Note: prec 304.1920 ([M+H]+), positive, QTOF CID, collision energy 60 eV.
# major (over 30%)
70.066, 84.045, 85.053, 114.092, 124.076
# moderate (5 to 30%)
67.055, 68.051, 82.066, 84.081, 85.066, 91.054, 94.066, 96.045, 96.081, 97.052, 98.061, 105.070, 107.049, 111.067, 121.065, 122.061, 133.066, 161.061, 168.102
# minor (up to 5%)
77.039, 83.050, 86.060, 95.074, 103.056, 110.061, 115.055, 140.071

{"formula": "C18H25NO3", "precursor_ion": "C18H26NO3+", "fragments": "168.102 C9H14NO2+, 124.076 C7H10NO+, 121.065 C8H9O+, 114.092 C6H12NO+, 94.066 C6H8N+, 85.053 C4H7NO+, 84.045 C4H6NO+, 70.066 C4H8N+", "diagnostic_ions": "70.066 = pyrrolinium (proline/pyrrolidine immonium)", "smiles": "CC(C)c1ccc(OC2CCN(C3CCOCC3)C2=O)cc1"}
